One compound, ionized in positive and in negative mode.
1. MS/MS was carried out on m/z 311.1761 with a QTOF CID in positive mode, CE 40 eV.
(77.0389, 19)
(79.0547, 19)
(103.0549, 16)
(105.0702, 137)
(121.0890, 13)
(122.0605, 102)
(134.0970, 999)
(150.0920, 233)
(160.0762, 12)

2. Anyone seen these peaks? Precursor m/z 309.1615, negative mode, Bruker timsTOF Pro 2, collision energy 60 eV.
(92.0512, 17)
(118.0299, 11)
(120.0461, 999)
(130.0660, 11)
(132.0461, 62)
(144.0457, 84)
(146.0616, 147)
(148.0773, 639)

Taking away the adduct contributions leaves 310.1688 from 311.1761 as [M+H]+, 310.1688 from 309.1615 as [M-H]-.
{"formula": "C19H22N2O2", "fragments": "from the [M+H]+ precursor, 150.0920 C9H12NO+, 134.0970 C9H12N+, 122.0605 C7H8NO+, 105.0702 C8H9+", "smiles": "Cc1cccc(C)c1NCC(=O)N1CCCc2cccc(O)c21"}
